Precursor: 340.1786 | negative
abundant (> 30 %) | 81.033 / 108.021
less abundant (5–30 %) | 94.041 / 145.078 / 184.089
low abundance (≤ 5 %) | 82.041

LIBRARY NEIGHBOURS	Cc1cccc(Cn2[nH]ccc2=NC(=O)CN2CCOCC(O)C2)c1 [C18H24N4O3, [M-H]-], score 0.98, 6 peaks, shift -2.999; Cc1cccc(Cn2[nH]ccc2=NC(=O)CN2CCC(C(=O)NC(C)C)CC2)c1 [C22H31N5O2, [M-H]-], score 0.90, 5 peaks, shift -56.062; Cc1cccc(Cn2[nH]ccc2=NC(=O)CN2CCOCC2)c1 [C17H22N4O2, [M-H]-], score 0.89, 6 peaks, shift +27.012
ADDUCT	[M-H]-
FORMULA	C18H23N5O2
PRECURSOR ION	C18H22N5O2-
FRAGMENTS	184.089 C11H10N3-; 108.021 C4H2N3O-; 94.041 C4H4N3-; 82.041 C3H4N3-; 81.033 C5H5O-
RDBE	10
SMILES	Cc1cccc(Cn2[nH]ccc2=NC(=O)CN2CCC(C(N)=O)C2)c1
INSTRUMENT	Bruker timsTOF Pro 2
COLLISION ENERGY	60 eV
CCS	187.7
